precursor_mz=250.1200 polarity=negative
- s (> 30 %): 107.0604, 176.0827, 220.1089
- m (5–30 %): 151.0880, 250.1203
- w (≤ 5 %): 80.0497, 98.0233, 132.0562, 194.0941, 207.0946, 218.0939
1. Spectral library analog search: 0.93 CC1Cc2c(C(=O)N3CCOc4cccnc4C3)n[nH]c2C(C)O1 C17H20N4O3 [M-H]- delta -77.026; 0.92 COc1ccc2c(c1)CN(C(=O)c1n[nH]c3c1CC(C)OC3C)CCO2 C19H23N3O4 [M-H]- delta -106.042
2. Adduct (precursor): [M-H]-
3. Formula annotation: C12H17N3O3
4. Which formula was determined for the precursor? C12H16N3O3-
5. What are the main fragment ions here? 220.1089 C11H14N3O2-; 176.0827 C9H10N3O-; 107.0604 C6H7N2-
6. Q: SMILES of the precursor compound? CC1Cc2c(C(=O)NC3COC3)n[nH]c2C(C)O1
7. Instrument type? Bruker timsTOF Pro 2
8. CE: stepped 20/40/60 eV
